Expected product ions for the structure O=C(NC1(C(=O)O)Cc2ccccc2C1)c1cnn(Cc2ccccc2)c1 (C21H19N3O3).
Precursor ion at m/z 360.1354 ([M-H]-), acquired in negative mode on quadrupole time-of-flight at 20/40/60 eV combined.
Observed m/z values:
SMALL (below 5%)	158.061 [C10H8NO-] 299.119 [C20H15N2O-]
MEDIUM (5-30%)	115.055 [C9H7-] 157.077 [C10H9N2-] 159.045 [C10H7O2-] 200.083 [C11H10N3O-] 314.130 [C20H16N3O-] 316.146 [C20H18N3O-]
LARGE (above 30% of base peak)	360.136 [C21H18N3O3-]
CCS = 201.2
